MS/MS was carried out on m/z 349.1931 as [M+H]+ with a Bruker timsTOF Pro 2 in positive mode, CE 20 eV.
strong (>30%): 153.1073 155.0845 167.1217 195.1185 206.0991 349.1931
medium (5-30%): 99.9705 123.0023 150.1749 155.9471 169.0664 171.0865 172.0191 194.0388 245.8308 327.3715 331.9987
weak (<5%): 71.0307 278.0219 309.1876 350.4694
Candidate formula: C19H25FN2O3
Annotated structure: O=C1CC(N(C(=O)CC23CC4CC(CC(F)(C4)C2)C3)C2CC2)C(=O)N1
